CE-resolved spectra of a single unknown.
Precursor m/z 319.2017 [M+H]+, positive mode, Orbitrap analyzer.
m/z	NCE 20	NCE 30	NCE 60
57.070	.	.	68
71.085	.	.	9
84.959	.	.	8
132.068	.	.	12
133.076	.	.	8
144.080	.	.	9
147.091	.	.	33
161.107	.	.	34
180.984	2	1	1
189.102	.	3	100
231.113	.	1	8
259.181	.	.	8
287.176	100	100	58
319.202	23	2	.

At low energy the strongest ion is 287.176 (C17H23N2O2+), but at high energy 189.102 (C11H13N2O+) outgrows it.
FRAGMENTS	287.176 C17H23N2O2+, 189.102 C11H13N2O+, 161.107 C10H13N2+, 147.091 C9H11N2+, 132.068 C8H8N2+, 57.070 C4H9+
FORMULA	C18H26N2O3
SMILES	COCCN1C(=O)CCc2cc(NC(=O)CC(C)(C)C)ccc21
NAME	N-[1-(2-METHOXYETHYL)-2-OXO-1,2,3,4-TETRAHYDROQUINOLIN-6-YL]-3,3-DIMETHYLBUTANAMIDE
